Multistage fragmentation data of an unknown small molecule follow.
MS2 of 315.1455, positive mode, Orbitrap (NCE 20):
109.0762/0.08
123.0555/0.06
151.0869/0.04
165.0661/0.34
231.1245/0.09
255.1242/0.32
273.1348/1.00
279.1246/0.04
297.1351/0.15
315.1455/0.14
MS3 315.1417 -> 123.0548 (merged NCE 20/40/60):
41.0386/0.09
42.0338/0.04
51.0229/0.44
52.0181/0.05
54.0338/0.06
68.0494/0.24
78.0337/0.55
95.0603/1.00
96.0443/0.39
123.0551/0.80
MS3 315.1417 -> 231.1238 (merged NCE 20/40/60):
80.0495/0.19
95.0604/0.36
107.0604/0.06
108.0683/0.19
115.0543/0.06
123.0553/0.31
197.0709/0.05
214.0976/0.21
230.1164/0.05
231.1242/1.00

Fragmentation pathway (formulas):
C16H19N4O3+ -(C10H12N2O2)-> C6H7N2O+
C16H19N4O3+ -(C4H4O2)-> C12H15N4O+
Question: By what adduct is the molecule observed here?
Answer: [M+H]+
Question: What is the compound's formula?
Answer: C16H18N4O3
Question: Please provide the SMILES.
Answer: c1c(Oc2ccc(NC(C)=O)c(N)c2)ccc(NC(C)=O)c1N
